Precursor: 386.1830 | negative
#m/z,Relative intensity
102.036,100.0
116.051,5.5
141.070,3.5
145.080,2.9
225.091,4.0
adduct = [M+HCOO]-
formula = C18H23N5O2
fragments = 116.051 C8H6N-, 102.036 C7H4N-
rdbe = 10
smiles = CC(C)c1noc(CCCNC(=O)N(C)Cc2ccc(C#N)cc2)n1
name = 1-[(4-cyanophenyl)methyl]-1-methyl-3-{3-[3-(propan-2-yl)-1,2,4-oxadiazol-5-yl]propyl}urea
instrument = Bruker timsTOF Pro 2
collision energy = 40 eV
ccs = 200.1
